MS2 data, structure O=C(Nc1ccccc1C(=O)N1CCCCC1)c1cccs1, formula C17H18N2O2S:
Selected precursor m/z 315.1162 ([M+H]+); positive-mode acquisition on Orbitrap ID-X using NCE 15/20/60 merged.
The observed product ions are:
86.0960 | 100 / 146.0233 | 54 / 230.0271 | 49 / 110.9895 | 29 / 90.0334 | 3
